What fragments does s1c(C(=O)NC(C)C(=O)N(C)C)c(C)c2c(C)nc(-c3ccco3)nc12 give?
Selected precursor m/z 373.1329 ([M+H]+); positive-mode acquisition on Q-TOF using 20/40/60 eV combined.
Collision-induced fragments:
**dominant, above 30% of base peak** 300.081 [C15H14N3O2S+] / 229.044 [C12H9N2OS+] / 257.039 [C13H9N2O2S+] / 373.134 [C18H21N4O3S+]
**intermediate, 5-30%** 328.076 [C16H14N3O3S+] / 136.022 / 201.049 [C11H9N2S+]
**minor, below 5%** 94.995
CCS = 194.7
